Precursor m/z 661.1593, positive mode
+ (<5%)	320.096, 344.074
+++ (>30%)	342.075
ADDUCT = [2M+Na]+
NEUTRAL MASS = 319.0856
FORMULA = C16H14FNO5
FRAGMENTS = 342.075 C16H14FNNaO5+
INSTRUMENT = Bruker timsTOF Pro 2
COLLISION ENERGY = 20 eV
CCS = 244.2
